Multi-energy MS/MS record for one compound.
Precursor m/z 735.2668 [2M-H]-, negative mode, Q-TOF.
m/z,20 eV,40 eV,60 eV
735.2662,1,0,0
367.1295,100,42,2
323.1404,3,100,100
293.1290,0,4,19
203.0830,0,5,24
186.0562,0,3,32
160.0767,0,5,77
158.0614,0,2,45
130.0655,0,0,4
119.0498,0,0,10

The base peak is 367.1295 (C20H19N2O5-) when the collision energy is low and 323.1404 (C19H19N2O3-) when it is high.
1. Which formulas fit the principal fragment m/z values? 367.1295 C20H19N2O5-; 323.1404 C19H19N2O3-; 293.1290 C18H17N2O2-; 203.0830 C11H11N2O2-; 186.0562 C11H8NO2-; 160.0767 C10H10NO-; 158.0614 C10H8NO-; 119.0498 C8H7O-
2. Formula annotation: C20H20N2O5
3. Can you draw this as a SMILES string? C1(C(=O)NCc2ccc(OC)c(C(=O)O)c2)CC(=O)N(C)c2ccccc21
